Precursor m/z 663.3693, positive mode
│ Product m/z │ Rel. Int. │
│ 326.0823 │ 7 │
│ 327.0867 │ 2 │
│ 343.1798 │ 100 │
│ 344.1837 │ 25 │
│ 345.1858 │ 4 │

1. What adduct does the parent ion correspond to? [2M+Na]+
2. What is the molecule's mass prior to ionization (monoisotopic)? 320.1900
3. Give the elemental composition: C18H25FN2O2
4. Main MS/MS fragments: 343.1798 C18H25FN2NaO2+
5. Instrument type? Bruker timsTOF Pro 2
6. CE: 40 eV
7. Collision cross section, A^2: 255.9
